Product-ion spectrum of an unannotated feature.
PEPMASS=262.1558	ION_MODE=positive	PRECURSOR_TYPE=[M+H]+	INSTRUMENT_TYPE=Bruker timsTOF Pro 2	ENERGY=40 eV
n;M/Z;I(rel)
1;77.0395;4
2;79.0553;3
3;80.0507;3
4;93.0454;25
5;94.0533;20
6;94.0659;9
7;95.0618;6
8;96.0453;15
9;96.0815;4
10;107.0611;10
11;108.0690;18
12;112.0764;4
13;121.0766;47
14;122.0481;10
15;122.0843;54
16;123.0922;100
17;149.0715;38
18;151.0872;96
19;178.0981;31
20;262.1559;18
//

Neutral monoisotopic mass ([M+H]+): 262.1558 - 1.0073 = 261.1485 Da
10 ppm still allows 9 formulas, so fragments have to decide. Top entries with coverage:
C7H19N9S +0.4 ppm, 59%
C14H19N3O2 +3.1 ppm, 98%
C9H20ClN7 +6.3 ppm, 77%
C7H16FN9O +9.0 ppm, 100%
Fragment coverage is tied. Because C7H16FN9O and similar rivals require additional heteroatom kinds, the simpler C14H19N3O2 is chosen (+3.1 ppm; RDBE 7).
Annotated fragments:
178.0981 C9H12N3O+, loss of C5H8O
151.0872 C8H11N2O+, loss of C6H9NO
149.0715 C8H9N2O+, loss of C6H11NO
123.0922 C7H11N2+, loss of C7H9NO2
122.0843 C7H10N2+, loss of C7H10NO2
121.0766 C7H9N2+, loss of C7H11NO2
108.0690 C6H8N2+, loss of C8H12NO2
94.0533 C5H6N2+, loss of C9H14NO2
93.0454 C5H5N2+, loss of C9H15NO2
Product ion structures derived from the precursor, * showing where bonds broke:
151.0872 *C(=O)c1cc(CC)nnc1C
149.0715 *C(=O)c1cc(CC)nnc1C
123.0922 *c1cc(CC)nnc1C
122.0843 *c1cc(CC)nnc1C
Assigned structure C1N(C(=O)c2cc(CC)nnc2C)CC(O)C12CC2; molecular formula C14H19N3O2.
